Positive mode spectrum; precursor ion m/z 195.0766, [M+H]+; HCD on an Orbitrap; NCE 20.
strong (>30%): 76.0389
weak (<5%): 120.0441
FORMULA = C9H10N2O3
PRECURSOR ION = C9H11N2O3+
FRAGMENTS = 120.0441 C7H6NO+, 76.0389 C2H6NO2+
SMILES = O=C(O)CNC(=O)Nc1ccccc1
NAME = [(anilinocarbonyl)amino]acetic acid
